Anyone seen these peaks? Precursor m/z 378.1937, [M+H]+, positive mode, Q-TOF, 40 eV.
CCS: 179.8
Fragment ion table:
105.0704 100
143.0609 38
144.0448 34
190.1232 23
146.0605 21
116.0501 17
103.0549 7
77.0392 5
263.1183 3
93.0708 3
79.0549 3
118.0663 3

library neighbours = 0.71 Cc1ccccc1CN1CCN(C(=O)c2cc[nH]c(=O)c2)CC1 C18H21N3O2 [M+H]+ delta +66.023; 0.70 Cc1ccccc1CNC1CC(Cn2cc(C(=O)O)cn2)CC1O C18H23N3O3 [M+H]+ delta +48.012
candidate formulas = C19H28N3O3P (-1.1 ppm), C17H31NO6S (-2.1 ppm), C21H23N5O2 (+3.3 ppm), C11H29FN5O6P (+6.6 ppm), C16H31F4NS2 (+8.0 ppm); 58 CHNOPSFCl formulas within 10 ppm
formula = C21H23N5O2
fragments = 190.1232 C12H16NO+; 146.0605 C9H8NO+; 144.0448 C9H6NO+; 143.0609 C9H7N2+; 116.0501 C8H6N+; 105.0704 C8H9+; 103.0549 C8H7+; 77.0392 C6H5+
name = N-({2-[(morpholin-4-yl)methyl]phenyl}methyl)-2-(1H-1,2,3-triazol-1-yl)benzamide
smiles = O=C(NCc1ccccc1CN1CCOCC1)c1ccccc1-n1ccnn1
